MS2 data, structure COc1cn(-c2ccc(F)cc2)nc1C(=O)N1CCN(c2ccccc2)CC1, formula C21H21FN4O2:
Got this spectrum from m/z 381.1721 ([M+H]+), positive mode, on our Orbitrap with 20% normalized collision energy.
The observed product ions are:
161.107 <27>, 214.061 <41>
219.056 <637>, 237.067 <49>
262.098 <58>, 381.172 <999>
